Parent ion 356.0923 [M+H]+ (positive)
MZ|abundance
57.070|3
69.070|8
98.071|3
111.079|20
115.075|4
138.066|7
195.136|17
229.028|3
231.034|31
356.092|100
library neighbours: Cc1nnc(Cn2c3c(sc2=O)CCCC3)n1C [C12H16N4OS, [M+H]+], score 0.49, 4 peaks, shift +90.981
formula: C16H19Cl2N3O2
groups: ketone, benzene ring, aryl chloride
name: 1-(2,4-dichlorophenoxy)-1-(3,5-dimethyl-1H-1,2,4-triazol-1-yl)-3,3-dimethyl-2-butanone
smiles: Cc1nc(C)n(C(Oc2ccc(Cl)cc2Cl)C(=O)C(C)(C)C)n1
instrument: Orbitrap ID-X
collision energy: NCE 20%
